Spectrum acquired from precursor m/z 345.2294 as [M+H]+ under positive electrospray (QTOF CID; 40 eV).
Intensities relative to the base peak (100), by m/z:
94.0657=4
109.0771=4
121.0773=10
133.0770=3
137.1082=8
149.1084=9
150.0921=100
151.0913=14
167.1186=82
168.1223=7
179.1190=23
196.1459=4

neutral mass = 344.2212
precursor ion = C19H29N4O2+
fragments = 179.1190 C10H15N2O+, 167.1186 C9H15N2O+, 150.0921 C9H12NO+
formula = C19H28N4O2
rdbe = 8
groups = amide, pyrazole
smiles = CCn1nccc1C1OCCC1CNC(=O)c1cc(CC(C)C)c[nH]1
